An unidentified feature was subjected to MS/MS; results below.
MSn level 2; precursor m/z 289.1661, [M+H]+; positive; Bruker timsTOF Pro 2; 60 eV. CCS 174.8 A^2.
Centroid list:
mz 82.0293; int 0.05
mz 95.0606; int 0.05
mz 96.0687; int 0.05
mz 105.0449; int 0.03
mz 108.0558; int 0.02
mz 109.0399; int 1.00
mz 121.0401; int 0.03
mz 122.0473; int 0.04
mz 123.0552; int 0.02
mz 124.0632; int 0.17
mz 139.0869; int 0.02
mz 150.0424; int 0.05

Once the [M+H]+ adduct is accounted for, M = 289.1661 - 1.0073 = 288.1588 Da.
Only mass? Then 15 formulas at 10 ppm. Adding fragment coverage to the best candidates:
C15H20N4O2 +0.7 ppm, 100%
C12H21FN4O3 -3.3 ppm, 93%
C10H21ClN8 +3.7 ppm, 91%
C13H25N2O3P -5.1 ppm, 92%
C8H17FN10O +6.0 ppm, 97%
Fragment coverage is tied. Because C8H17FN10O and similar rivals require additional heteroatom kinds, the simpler C15H20N4O2 is chosen (+0.7 ppm; RDBE 8).
Explained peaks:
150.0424 C7H6N2O2+, loss of C8H15N2
124.0632 C6H8N2O+, loss of C9H13N2O
122.0473 C6H6N2O+, loss of C9H15N2O
121.0401 C6H5N2O+, loss of C9H16N2O
109.0399 C5H5N2O+, loss of C10H16N2O
96.0687 C5H8N2+, loss of C10H13N2O2
95.0606 C5H7N2+, loss of C10H14N2O2
Substructures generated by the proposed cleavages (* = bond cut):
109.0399 *C(=O)c1cnn(*)c1C
Spectrum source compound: COc1ccc(NC(=O)c2cnn(C(C)C)c2C)c(C)n1, C15H20N4O2.
